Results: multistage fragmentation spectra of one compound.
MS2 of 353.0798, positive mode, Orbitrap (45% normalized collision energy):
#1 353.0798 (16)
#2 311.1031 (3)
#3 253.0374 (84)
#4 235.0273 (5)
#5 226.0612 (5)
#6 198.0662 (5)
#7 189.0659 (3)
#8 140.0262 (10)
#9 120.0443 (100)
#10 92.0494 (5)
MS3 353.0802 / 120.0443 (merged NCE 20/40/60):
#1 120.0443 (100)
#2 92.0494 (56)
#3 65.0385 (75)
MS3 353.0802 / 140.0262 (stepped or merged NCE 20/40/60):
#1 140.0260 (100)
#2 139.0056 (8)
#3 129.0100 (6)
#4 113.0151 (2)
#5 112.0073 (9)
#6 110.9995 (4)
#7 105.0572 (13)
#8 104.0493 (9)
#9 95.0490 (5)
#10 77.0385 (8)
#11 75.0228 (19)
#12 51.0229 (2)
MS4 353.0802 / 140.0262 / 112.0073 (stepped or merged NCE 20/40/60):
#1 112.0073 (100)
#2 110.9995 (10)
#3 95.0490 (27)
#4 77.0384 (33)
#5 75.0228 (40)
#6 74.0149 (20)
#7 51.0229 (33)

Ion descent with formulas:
C18H14ClN4O2+, minus C11H7N3O2 gives C7H7ClN+, minus CH2N gives C6H5Cl+
ADDUCT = [M+H]+
FORMULA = C18H13ClN4O2
SMILES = NC1=C(c2nc(=O)c3ccccc3[nH]2)C(=O)CN1c1ccc(Cl)cc1
